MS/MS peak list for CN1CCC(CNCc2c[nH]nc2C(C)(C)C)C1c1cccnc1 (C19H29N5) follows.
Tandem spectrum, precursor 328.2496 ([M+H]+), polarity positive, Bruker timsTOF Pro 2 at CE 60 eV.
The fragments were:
137.1076 (I=35) <C8H13N2+>; 132.0810 (I=5) <C9H10N+>; 122.0842 (I=100) <C7H10N2+>; 121.0780 (I=14) <C7H9N2+>; 120.0811 (I=26) <C8H10N+>; 118.0645 (I=6) <C8H8N+>; 107.0606 (I=6) <C6H7N2+>; 95.0606 (I=27) <C5H7N2+>; 84.0808 (I=17) <C5H10N+>; 83.0606 (I=5) <C4H7N2+>; 80.0499 (I=16) <C5H6N+>
